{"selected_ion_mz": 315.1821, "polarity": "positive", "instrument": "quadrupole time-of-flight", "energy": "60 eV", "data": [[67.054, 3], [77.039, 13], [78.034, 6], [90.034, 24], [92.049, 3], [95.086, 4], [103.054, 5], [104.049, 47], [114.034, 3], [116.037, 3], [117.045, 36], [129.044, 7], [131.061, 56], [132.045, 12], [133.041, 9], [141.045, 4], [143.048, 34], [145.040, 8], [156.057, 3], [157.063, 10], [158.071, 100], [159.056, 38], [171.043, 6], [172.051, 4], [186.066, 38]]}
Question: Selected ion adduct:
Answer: [M+H]+
Question: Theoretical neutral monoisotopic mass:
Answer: 314.1743
Question: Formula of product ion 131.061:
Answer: C8H7N2+
Question: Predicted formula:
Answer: C17H22N4O2
Question: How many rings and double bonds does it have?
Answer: 9
Question: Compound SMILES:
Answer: Cn1cc(-c2ncccc2C(=O)NC2CCOC(C)(C)C2)cn1
